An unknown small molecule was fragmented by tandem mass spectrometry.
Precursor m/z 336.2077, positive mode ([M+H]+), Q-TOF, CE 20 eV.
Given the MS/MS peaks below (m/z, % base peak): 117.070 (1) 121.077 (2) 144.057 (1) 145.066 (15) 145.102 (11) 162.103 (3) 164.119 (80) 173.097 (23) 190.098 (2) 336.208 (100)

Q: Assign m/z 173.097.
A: C12H13O+
Q: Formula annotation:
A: C21H25N3O
Q: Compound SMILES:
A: CCc1ccccc1C1CC1C(=O)N1CCN(c2ccccn2)CC1
